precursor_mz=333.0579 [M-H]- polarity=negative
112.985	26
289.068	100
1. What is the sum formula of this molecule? C12H18N2O5S2
2. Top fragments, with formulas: 289.068 C11H17N2O3S2-
3. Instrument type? Orbitrap ID-X
4. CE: NCE 20%
